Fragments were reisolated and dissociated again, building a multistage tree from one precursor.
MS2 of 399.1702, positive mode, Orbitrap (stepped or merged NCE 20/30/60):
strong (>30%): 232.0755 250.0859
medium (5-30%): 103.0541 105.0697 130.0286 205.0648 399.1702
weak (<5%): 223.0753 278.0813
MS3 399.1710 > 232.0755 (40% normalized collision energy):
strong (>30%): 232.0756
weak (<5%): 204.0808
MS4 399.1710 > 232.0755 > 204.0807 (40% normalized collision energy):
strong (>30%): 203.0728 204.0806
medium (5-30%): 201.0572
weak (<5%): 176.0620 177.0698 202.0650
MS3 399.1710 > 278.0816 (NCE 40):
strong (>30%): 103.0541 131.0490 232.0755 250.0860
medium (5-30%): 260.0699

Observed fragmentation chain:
C25H23N2O3+ -(C9H13NO2)-> C16H10NO+ -(CO)-> C15H10N+
C25H23N2O3+ -(C8H11N)-> C17H12NO3+
1. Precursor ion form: [M+H]+
2. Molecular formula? C25H22N2O3
3. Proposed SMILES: O=C(NCCc1ccccc1)C(Cc1ccccc1)N1C(=O)c2ccccc2C1=O
